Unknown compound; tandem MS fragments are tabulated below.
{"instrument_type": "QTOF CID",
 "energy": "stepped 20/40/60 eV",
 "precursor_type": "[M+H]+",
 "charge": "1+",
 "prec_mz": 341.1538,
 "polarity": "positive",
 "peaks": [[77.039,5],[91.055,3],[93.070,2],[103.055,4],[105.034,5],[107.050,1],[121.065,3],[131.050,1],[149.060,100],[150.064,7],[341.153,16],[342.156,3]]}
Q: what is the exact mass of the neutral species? 340.1457
Calculated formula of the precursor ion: C16H25N2O4S+
Fragment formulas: 149.060 C9H9O2+; 105.034 C7H5O+; 103.055 C8H7+; 91.055 C7H7+; 77.039 C6H5+
Looking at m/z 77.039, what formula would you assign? C6H5+
Neutral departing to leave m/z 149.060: C7H16N2O2S
What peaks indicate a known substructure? 91.055 = benzyl/tropylium, 77.039 = phenyl
Candidate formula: C16H24N2O4S
What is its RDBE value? 6
Substructures: secondary amine; sulfonamide; benzene ring; piperidine
SMILES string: CC1CN(S(C)(=O)=O)CCC1NCc1cccc2c1OCCO2
